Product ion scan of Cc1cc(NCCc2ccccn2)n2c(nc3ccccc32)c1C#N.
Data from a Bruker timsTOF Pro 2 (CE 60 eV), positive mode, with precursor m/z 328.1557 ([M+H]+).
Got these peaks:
faint: 169.077
moderate: 206.072 [C13H8N3+], 181.075 [C12H9N2+], 106.066 [C7H8N+], 209.085, 219.066 [C13H7N4+], 193.064 [C12H7N3+], 220.074 [C13H8N4+], 78.034 [C5H4N+]
intense: 235.098 [C14H11N4+], 195.080 [C12H9N3+], 233.083 [C14H9N4+], 194.072 [C12H8N3+], 207.079 [C13H9N3+], 208.087 [C13H10N3+]
